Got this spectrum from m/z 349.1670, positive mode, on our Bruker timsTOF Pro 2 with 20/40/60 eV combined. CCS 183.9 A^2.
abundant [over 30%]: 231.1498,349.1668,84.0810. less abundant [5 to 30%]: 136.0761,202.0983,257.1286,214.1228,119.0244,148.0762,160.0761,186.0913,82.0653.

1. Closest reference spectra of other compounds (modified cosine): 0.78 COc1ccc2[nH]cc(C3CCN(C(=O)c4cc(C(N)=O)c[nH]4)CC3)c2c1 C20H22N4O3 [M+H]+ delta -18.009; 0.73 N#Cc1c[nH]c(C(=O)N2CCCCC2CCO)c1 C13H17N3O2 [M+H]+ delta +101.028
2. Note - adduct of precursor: [M+H]+
3. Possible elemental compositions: C20H20N4O2 (+3.2 ppm), C14H22F2N4O4 (-3.4 ppm), C12H21F5N4O2 (+3.6 ppm), C13H25FN6S2 (+8.9 ppm), C14H25ClN4O4 (+9.5 ppm); 59 CHNOPSFCl formulas within 10 ppm
4. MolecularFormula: C20H20N4O2
5. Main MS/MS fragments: 257.1286 C15H17N2O2+; 231.1498 C14H19N2O+; 214.1228 C14H16NO+; 202.0983 C11H12N3O+; 160.0761 C10H10NO+; 148.0762 C9H10NO+; 119.0244 C6H3N2O+; 84.0810 C5H10N+
6. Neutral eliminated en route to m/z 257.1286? C5H4N2
7. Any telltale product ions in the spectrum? 84.0810 = tetrahydropyridinium (piperidine type)
8. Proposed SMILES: COc1ccc2[nH]cc(C3CCN(C(=O)c4cc(C#N)c[nH]4)CC3)c2c1
